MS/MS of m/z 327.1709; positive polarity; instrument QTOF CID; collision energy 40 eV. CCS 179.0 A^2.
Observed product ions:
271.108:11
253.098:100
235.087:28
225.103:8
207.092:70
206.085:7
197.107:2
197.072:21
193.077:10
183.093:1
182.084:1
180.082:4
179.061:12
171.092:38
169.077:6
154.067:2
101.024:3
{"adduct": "[M+H]+", "formula": "C19H22N2O3", "name": "tert-butyl 3-{[2-(pyridin-4-yl)phenyl]carbamoyl}propanoate", "smiles": "CC(C)(C)OC(=O)CCC(=O)Nc1ccccc1-c1ccncc1"}
